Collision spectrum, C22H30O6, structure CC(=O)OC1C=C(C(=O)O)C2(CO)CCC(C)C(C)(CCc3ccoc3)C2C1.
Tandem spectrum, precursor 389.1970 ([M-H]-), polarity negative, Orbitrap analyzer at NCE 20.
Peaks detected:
299.1634=0.432; 329.1736=1.000; 389.1943=0.026
